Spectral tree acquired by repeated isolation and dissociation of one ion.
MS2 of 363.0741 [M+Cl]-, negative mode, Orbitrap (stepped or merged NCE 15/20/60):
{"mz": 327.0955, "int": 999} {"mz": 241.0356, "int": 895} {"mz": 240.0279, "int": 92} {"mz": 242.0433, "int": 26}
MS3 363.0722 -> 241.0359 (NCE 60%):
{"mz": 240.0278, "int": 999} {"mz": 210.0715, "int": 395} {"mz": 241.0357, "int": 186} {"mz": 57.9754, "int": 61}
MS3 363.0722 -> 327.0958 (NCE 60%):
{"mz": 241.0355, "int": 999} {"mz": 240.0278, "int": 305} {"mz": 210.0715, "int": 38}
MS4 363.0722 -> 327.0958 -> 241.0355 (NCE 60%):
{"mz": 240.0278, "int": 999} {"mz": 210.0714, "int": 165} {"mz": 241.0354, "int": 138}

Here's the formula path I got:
C18H17ClFN2OS- -(C4H9ClNO)-> C14H8FNS-
C18H17ClFN2OS- -(ClH)-> C18H16FN2OS- -(C4H8NO)-> C14H8FNS-
Question: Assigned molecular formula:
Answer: C18H17FN2OS
Question: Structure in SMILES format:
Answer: CC(=O)NCCSc1c(-c2ccc(F)cc2)[nH]c2ccccc12
